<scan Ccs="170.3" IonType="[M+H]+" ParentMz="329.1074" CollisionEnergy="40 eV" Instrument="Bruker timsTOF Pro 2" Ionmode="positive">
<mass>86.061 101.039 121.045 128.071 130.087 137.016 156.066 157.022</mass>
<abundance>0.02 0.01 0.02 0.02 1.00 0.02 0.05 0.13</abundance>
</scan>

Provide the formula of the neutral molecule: C15H18ClFN2O3. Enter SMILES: CC(NC(=O)N1CC2COCC(C1)O2)c1ccc(F)cc1Cl. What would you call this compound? N-[(1S)-1-(2-chloro-4-fluorophenyl)ethyl]-3,9-dioxa-7-azabicyclo[3.3.1]nonane-7-carboxamide.
